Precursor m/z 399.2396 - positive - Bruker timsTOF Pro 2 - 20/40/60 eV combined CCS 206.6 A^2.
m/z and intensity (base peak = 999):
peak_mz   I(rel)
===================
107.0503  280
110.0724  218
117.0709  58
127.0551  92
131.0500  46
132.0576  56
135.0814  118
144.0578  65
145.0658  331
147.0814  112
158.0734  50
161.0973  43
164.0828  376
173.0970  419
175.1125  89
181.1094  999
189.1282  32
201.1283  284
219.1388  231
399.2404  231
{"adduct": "[M+H]+", "formula": "C22H30N4O3", "fragments": "181.1094 C8H13N4O+, 173.0970 C12H13O+, 164.0828 C8H10N3O+", "rdbe": "10", "smiles": "CCOc1ccc(C2(CNC3CCN(c4cnn(C)c4)C3=O)CCOCC2)cc1"}
